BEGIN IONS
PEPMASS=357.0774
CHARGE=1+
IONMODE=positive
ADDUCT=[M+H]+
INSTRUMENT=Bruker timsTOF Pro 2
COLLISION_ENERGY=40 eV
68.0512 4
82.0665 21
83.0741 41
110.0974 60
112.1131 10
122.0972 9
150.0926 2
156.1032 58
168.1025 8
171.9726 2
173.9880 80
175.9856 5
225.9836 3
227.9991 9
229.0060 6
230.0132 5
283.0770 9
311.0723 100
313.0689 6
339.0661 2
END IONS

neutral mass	356.0694
precursor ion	C16H19Cl2N2O3+
fragments	311.0723 C15H17Cl2N2O+; 173.9880 C7H6Cl2N+; 156.1032 C8H14NO2+; 110.0974 C7H12N+; 83.0741 C5H9N+
formula	C16H18Cl2N2O3
groups	carboxylic acid, lactam, tertiary amine, benzene ring, pyrrolidine, aryl chloride
smiles	CC1(C(=O)O)CCN(C2CCN(c3ccc(Cl)cc3Cl)C2=O)C1
